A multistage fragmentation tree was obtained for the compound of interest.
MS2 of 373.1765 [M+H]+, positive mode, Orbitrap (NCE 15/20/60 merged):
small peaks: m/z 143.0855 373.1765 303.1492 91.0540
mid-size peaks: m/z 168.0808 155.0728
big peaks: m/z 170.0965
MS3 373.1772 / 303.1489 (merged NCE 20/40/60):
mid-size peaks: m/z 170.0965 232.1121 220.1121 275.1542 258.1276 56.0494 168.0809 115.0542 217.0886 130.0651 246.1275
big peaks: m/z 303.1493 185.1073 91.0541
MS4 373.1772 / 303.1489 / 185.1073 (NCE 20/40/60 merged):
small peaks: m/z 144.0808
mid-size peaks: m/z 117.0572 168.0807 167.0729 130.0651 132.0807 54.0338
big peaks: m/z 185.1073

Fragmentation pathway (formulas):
C21H21N6O+, minus CH2N4 gives C20H19N2O+, minus C8H6O gives C12H13N2+
Q: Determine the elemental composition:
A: C21H20N6O
Q: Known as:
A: (2S)-2-phenyl-N-(2,3,4,9-tetrahydro-1H-carbazol-1-yl)-2-(1H-tetrazol-1-yl)acetamide
Q: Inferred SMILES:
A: O=C(NC1CCCc2c1[nH]c1ccccc21)C(c1ccccc1)n1cnnn1
